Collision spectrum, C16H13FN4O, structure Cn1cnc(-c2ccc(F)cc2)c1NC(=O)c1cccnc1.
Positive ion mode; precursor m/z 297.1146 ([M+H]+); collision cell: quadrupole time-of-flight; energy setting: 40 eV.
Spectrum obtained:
++, 5-30%: 123.048 124.056 134.040 297.116
+++, >30%: 78.034 106.029 190.078 191.086
